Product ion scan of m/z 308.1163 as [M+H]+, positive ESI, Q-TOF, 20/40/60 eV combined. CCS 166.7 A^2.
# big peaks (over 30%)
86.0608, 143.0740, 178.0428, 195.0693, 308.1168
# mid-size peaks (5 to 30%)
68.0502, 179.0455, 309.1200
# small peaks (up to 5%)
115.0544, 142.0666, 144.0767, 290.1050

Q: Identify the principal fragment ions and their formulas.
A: 290.1050 C15H17ClN3O+; 195.0693 C10H12ClN2+; 178.0428 C10H9ClN+; 143.0740 C10H9N+; 115.0544 C9H7+; 86.0608 C4H8NO+; 68.0502 C4H6N+
Q: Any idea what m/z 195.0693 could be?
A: C10H12ClN2+
Q: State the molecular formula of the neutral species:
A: C15H18ClN3O2
Q: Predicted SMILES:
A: O=C(NCCc1c[nH]c2ccc(Cl)cc12)C1CC(O)CN1
